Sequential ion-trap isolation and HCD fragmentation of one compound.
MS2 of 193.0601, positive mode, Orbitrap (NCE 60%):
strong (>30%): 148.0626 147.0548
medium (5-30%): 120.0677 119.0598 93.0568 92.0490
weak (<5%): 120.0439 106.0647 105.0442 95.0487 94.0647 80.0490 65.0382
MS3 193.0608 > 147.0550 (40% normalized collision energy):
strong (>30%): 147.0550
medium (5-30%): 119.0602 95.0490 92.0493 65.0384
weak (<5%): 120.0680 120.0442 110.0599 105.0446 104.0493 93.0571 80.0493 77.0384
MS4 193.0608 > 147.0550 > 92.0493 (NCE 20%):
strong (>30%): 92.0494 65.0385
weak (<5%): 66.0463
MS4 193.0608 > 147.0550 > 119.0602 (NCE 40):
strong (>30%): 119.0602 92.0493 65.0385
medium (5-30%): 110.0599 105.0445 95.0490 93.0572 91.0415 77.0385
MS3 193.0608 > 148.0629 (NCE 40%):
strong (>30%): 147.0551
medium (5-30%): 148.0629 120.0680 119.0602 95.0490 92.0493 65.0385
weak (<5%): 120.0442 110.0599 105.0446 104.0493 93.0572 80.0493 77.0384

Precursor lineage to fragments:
C9H9N2O3+ -(CH2O2)-> C8H7N2O+ -(C2HNO)-> C6H6N+
C9H9N2O3+ -(CH2O2)-> C8H7N2O+ -(CO)-> C7H7N2+
C9H9N2O3+ -(CHO2)-> C8H8N2O+
{"adduct": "[M+H]+", "formula": "C9H8N2O3", "smiles": "O=C(O)Cc1ccc2[nH]c(=O)[nH]c2c1"}
